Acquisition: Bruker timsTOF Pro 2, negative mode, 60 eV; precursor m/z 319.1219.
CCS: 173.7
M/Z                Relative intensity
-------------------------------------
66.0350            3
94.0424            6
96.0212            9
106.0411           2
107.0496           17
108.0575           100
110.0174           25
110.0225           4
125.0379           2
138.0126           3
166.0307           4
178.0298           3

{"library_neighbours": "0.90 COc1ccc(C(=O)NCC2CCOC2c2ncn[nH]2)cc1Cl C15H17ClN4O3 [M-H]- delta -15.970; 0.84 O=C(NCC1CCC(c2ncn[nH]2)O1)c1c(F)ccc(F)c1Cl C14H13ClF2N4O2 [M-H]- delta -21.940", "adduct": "[M-H]-", "formula": "C15H17FN4O3", "precursor_ion": "C15H16FN4O3-", "smiles": "O(C)c1ccc(C(=O)NCC2CCC(c3ncn[nH]3)O2)cc1F", "name": "3-fluoro-4-methoxy-N-{[(2R,5S)-5-(1H-1,2,4-triazol-5-yl)oxolan-2-yl]methyl}benzamide"}
